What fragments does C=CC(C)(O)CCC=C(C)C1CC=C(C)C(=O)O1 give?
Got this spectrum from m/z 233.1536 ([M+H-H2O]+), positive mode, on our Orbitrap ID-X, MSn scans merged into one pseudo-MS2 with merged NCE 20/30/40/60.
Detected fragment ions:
strong (>30%): 159.1169 [C12H15+] 145.1013 [C11H13+] 91.0542 [C7H7+] 95.0855 [C7H11+] 215.1437 [C15H19O+] 233.1543 [C15H21O2+] 129.0699 [C10H9+] 187.1486 [C14H19+] 115.0543 [C9H7+] 107.0855 [C8H11+] 105.0699 [C8H9+] 119.0856 [C9H11+]
medium (5-30%): 93.0699 [C7H9+] 79.0541 [C6H7+] 159.0806 [C11H11O+] 128.0621 [C10H8+]
